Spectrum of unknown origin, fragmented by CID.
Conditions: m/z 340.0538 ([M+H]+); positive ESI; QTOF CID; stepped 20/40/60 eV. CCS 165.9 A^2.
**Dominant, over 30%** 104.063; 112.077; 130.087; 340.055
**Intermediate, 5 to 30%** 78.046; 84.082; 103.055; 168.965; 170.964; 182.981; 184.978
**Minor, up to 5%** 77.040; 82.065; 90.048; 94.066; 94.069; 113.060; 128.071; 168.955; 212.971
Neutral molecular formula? C15H18BrNO3. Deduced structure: O=C(O)C1CCN(C(=O)CCc2ccccc2Br)CC1.
